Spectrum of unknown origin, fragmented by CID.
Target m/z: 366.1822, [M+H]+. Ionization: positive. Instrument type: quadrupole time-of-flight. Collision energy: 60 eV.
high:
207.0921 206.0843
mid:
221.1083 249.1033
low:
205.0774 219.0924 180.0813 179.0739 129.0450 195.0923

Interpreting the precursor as [M+H]+ gives M = 366.1822 - 1.0073, i.e. 365.1749 Da.
Of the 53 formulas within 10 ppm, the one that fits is C21H23N3O3 (+2.7 ppm, RDBE 12).
The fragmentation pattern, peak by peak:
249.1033 C16H13N2O+, loss of C5H11NO2
221.1083 C15H13N2+, loss of C6H11NO3
219.0924 C15H11N2+, loss of C6H13NO3
207.0921 C14H11N2+, loss of C7H13NO3
206.0843 C14H10N2+, loss of C7H14NO3
205.0774 C14H9N2+, loss of C7H15NO3
Fragment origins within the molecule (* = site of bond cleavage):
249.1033 *C(=O)CCc1nc2ccccc2n1-c1ccccc1
221.1083 *CCc1nc2ccccc2n1-c1ccccc1
219.0924 *CCc1nc2ccccc2n1-c1ccccc1
207.0921 *Cc1nc2ccccc2n1-c1ccccc1
The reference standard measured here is N-[(1,4-dioxan-2-yl)methyl]-3-(1-phenyl-1H-1,3-benzodiazol-2-yl)propanamide, C21H23N3O3, O=C(CCc1nc2ccccc2n1-c1ccccc1)NCC1COCCO1.
